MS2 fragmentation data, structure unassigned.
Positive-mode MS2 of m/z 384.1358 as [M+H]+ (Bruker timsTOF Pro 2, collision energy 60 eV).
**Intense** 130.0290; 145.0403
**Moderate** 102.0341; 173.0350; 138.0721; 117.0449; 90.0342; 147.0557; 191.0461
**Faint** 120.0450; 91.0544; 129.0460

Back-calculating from [M+H]+, 384.1358 - 1.0073 yields a neutral mass of 383.1285 Da.
Note: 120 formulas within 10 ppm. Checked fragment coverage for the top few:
C13H18FN9O2S -0.8 ppm, 100%
C20H18FN3O4 +1.0 ppm, 100%
C18H20F3N3OS +1.6 ppm, 100%
C17H19F2N3O5 -2.0 ppm, 100%
The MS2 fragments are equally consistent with C20H18FN3O4 and with C17H19F2N3O5; C20H18FN3O4 is the formula (+1.0 ppm, RDBE 13).
Interpreting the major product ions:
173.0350 C9H5N2O2+, loss of C11H14FNO2
147.0557 C8H7N2O+, loss of C12H12FNO3
138.0721 C8H9FN+, loss of C12H10N2O4
130.0290 C8H4NO+, loss of C12H15FN2O3
117.0449 C7H5N2+, loss of C13H14FNO4
102.0341 C7H4N+, loss of C13H15FN2O4
90.0342 C6H4N+, loss of C14H15FN2O4
Putative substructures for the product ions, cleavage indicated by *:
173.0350 *C(=O)c1nn(*)c(=O)c2ccccc12
147.0557 *c1nn(*)c(=O)c2ccccc12
90.0342 *Nc1ccccc1*
Pretty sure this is 1-[(2-fluorophenyl)carbamoyl]ethyl 3-ethyl-4-oxo-3,4-dihydrophthalazine-1-carboxylate, C20H18FN3O4, SMILES CCn1nc(C(=O)OC(C)C(=O)Nc2ccccc2F)c2ccccc2c1=O.
